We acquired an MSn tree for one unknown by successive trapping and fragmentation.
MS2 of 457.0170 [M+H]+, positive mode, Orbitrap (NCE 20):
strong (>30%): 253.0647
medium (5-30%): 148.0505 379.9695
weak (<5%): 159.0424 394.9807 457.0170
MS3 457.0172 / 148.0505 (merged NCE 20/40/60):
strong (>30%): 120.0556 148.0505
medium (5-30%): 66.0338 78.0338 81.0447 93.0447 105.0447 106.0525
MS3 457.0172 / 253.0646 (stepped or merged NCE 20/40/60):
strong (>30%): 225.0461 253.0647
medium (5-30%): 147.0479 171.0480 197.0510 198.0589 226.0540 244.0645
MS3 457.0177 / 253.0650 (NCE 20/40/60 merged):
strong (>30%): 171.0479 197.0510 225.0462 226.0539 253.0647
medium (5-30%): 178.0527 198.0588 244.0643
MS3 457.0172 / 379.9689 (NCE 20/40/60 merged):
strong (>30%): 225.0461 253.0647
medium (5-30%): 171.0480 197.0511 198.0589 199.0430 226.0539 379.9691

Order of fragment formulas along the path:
C16H15FIN4O3+, minus C9H9FINO2 gives C7H6N3O+
C16H15FIN4O3+, minus C2H7INO2 gives C14H8FN3O+
C16H15FIN4O3+, minus C2H7NO2 gives C14H8FIN3O+
- Best-fit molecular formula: C16H14FIN4O3
- What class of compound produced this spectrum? Imidazopyridines
- Structure, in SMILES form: O(CCO)NC(=O)c1ccc2cncn2c1Nc1ccc(I)cc1F
